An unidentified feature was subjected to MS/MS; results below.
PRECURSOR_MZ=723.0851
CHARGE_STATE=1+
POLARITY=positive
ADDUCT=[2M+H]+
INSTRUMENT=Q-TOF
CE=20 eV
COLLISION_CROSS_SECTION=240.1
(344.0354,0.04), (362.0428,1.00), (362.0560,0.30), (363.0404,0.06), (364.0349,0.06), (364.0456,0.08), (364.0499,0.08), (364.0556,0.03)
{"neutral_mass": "361.0387", "precursor_ion": "C28H33Cl2N2O12S2+", "fragments": "344.0354 C14H15ClNO5S+", "formula": "C14H16ClNO6S", "rdbe": "7", "groups": "carboxylic acid; amide; sulfone; benzene ring; morpholine; aryl chloride", "smiles": "Clc1ccc(S(C)(=O)=O)cc1C(=O)N1CCOC(CC(=O)O)C1"}
